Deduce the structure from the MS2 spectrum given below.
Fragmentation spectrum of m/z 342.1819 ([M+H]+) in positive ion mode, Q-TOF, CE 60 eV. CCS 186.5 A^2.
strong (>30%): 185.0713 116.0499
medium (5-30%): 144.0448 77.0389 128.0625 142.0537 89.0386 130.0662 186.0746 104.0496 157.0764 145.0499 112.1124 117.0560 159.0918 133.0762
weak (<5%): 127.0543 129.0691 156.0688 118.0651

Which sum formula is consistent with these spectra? C19H23N3O3. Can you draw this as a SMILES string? c1ccccc1-n1cc(C(=O)N(C)C2(C(=O)O)CCCCC2)c(C)n1.
